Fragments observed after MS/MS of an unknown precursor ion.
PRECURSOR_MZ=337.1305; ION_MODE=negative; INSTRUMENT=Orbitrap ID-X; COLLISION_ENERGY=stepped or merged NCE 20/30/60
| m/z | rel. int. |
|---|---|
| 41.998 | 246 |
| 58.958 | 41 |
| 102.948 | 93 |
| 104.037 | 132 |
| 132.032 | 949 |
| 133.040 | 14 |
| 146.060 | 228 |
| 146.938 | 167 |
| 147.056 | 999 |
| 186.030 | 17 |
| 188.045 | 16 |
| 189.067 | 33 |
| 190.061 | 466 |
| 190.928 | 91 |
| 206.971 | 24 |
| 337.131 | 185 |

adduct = [M-H]-
neutral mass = 338.1379
precursor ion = C18H17N4O3-
fragments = 190.061 C9H8N3O2-, 147.056 C8H7N2O-, 132.032 C7H4N2O-
diagnostic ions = 41.998 = cyanate
formula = C18H18N4O3
rdbe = 12
groups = amide; methoxy; benzene ring; pyridine; pyrazole
smiles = COc1ccn2ncc(C(=O)NC(Cc3ccccc3)C(N)=O)c2c1
